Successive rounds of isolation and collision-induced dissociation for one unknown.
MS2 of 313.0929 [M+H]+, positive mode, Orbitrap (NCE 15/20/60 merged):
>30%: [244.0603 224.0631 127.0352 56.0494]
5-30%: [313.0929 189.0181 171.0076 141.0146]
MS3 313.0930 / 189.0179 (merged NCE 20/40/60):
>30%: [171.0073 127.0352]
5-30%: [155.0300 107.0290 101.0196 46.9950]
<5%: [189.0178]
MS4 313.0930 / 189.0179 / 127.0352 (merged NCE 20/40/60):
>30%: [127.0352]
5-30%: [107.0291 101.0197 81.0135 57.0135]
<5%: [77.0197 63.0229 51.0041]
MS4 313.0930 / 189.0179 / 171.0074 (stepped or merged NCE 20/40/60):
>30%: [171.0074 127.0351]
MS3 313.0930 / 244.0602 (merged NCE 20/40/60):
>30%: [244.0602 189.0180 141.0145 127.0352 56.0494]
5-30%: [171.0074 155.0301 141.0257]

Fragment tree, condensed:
C13H15F2N4OS+, minus C2H3N3 gives C11H12F2NOS+
FORMULA	C13H14F2N4OS
SMILES	c1ncn(CC(O)(c2cc(F)ccc2F)C(C)C(N)=S)n1
